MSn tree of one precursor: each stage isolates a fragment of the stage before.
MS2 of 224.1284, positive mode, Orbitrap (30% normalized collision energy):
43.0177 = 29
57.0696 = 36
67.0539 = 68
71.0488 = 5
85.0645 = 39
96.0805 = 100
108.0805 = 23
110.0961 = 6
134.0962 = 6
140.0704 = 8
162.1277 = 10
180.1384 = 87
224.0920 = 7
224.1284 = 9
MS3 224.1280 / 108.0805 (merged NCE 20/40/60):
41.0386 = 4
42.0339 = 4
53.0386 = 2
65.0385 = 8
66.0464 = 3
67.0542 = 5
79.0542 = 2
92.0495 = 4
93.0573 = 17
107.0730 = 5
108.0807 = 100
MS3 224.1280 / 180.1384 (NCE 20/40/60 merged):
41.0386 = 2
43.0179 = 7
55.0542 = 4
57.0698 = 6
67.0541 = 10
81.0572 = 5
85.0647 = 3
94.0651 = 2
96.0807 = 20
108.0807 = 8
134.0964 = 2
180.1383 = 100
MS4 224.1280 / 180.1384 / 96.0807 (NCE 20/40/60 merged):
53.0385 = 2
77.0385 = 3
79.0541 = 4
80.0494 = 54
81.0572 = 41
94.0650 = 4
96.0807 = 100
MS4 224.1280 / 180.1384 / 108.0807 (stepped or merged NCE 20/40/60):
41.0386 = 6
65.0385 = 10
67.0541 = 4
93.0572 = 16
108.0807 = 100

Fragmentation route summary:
C12H18NO3+, minus C5H8O3 gives C7H10N+
C12H18NO3+, minus CO2 gives C11H18NO+, minus C5H8O gives C6H10N+
C12H18NO3+, minus CO2 gives C11H18NO+, minus C4H8O gives C7H10N+
Adduct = [M+H]+
Formula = C12H17NO3
Smiles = Cc1cc(C(=O)O)c(C)n1C1CCCOC1
